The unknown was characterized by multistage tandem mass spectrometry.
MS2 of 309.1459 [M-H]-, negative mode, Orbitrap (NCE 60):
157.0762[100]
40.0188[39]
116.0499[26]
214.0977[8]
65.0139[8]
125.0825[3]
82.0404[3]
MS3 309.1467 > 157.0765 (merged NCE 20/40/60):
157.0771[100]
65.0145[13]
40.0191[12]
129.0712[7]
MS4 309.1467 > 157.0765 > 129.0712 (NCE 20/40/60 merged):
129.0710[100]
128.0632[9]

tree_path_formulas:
C16H17N6O- -(C6H8N4O)-> C10H9N2- -(N2)-> C10H9-
Which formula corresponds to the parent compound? C16H18N6O. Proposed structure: Cc1ccc(-c2cc(C(=O)N(C)Cc3n[nH]c(C)n3)[nH]n2)cc1.
